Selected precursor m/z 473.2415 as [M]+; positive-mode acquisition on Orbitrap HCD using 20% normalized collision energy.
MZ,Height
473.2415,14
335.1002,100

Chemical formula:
C27H32F3N2O2+
SMILES:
c1(-c2n(CC(=O)OC3CC(C)CCC3C(C)C)c3ccccc3[n+]2C)cccc(C(F)(F)F)c1
